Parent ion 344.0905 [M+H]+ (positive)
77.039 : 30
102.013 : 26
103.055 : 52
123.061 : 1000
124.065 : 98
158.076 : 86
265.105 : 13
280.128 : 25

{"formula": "C14H18FN3O2S2", "fragments": "123.061 C8H8F+, 77.039 C6H5+", "groups": "sulfonamide; benzene ring; aryl fluoride", "smiles": "Cc1ccc(CS(=O)(=O)Nc2nnc(C(C)(C)C)s2)c(F)c1", "instrument": "Bruker timsTOF Pro 2", "collision_energy": "40 eV", "ccs": "171.8"}
